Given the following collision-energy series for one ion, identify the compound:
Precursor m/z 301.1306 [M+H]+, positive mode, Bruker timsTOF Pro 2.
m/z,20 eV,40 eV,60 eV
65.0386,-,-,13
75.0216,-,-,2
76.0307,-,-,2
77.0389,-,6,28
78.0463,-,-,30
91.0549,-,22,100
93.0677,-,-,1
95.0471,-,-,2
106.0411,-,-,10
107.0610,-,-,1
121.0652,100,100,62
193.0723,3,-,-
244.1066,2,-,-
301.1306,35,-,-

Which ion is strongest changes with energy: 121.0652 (C8H9O+) at the low end, 91.0549 (C7H7+) at the high end.
1. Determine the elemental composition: C15H16N4O3
2. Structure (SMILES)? COc1cccc(Cn2cnc3c2c(=O)n(C)c(=O)n3C)c1
3. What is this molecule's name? 7-[(3-methoxyphenyl)methyl]-1,3-dimethyl-2,3,6,7-tetrahydro-1H-purine-2,6-dione
